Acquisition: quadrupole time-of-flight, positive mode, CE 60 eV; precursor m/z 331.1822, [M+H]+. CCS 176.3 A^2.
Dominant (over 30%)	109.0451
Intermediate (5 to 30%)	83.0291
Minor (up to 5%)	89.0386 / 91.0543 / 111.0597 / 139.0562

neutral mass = 330.1744
candidate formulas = C20H27O2P (+0.2 ppm), C14H26F4N2S (-1.1 ppm), C19H23FN2O2 (+1.7 ppm), C18H28ClFO2 (-3.8 ppm), C12H28F2N4S2 (+7.8 ppm); 37 CHNOPSFCl formulas within 10 ppm
formula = C19H23FN2O2
name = N-(2,3-dimethylphenyl)-2-{[(5-fluoro-2-methoxyphenyl)methyl](methyl)amino}acetamide
smiles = N(C(=O)CN(C)Cc1cc(F)ccc1OC)c1cccc(C)c1C
